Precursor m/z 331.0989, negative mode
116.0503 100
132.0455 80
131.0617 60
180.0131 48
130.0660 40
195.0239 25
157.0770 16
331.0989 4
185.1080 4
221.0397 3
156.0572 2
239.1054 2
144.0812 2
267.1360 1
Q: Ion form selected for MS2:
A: [M-H]-
Q: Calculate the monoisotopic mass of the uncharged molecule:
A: 332.1055
Q: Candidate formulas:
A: C14H16N6O2S (+1.9 ppm), C19H18F2OS (+4.6 ppm), C8H21ClN6O4S (+8.5 ppm), C11H18Cl2N8 (+9.1 ppm), C15H21FO5S (-9.6 ppm); 81 CHNOPSFCl formulas within 10 ppm
Q: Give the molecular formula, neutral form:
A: C14H16N6O2S
Q: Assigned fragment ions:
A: 195.0239 C8H7N2O2S-; 180.0131 C8H6NO2S-; 116.0503 C8H6N-
Q: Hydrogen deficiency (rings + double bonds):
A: 10
Q: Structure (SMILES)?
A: Cc1cc(S(=O)(=O)NC2CCc3nnnn3CC2)ccc1C#N
Q: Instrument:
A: Bruker timsTOF Pro 2
Q: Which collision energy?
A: 40 eV
Q: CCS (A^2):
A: 176.2
